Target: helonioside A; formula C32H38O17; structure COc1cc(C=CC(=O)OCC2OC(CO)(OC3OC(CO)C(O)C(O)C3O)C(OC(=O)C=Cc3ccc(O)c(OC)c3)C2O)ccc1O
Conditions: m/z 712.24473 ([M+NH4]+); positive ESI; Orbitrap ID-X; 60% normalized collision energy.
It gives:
67.01762 2 C4H3O+
89.03831 12 C7H5+
109.02812 3 C6H5O2+
117.03339 29 C8H5O+
127.03873 5 C6H7O3+
145.02841 100 C9H5O2+
149.05977 10 C9H9O2+
177.05493 73 C10H9O3+
